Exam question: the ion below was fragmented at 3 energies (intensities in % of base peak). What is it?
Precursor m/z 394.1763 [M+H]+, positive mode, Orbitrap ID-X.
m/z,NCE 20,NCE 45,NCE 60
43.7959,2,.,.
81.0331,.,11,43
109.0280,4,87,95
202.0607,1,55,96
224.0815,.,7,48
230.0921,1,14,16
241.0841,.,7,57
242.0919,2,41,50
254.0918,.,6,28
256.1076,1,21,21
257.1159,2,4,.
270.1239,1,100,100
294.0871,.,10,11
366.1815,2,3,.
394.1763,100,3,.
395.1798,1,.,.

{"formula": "C22H23N3O4", "class": "Organoheterocyclic compounds > Diazines > Pyrimidines and pyrimidine derivatives", "smiles": "c1cc(-c2nc(N)ncc2Oc2ccccc2OCC)c(O)cc1OCC(=C)C"}
